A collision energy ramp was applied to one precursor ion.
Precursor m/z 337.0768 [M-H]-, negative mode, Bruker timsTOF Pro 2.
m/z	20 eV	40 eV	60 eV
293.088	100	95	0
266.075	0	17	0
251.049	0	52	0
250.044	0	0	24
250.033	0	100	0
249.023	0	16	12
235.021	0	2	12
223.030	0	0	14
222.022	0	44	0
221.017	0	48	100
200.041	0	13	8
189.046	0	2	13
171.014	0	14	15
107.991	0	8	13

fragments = 293.088 C16H13N4S-; 266.075 C15H12N3S-; 250.044 C14H8N3S-; 249.023 C13H5N4S-; 107.991 C5H2NS-
formula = C17H14N4O2S
smiles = CC(C)n1ncc2c(C(=O)O)cc(C=Cc3cc(C#N)cs3)nc21
